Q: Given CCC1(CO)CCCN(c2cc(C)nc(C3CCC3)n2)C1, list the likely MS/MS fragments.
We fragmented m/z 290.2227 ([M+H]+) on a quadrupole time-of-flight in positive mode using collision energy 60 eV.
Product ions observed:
msms = {
    82.053: 0.03,
    84.045: 0.05,
    119.061: 0.18,
    120.069: 0.21,
    121.076: 0.06,
    135.080: 0.05,
    135.093: 0.03,
    136.088: 0.17,
    148.088: 0.52,
    149.096: 0.23,
    160.089: 0.08,
    162.104: 0.31,
    174.103: 0.05,
    176.119: 0.03,
    188.119: 0.03,
    202.135: 0.24,
    216.151: 1.00,
    230.166: 0.19,
    232.145: 0.08,
    262.193: 0.54
}
Collision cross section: 173.9
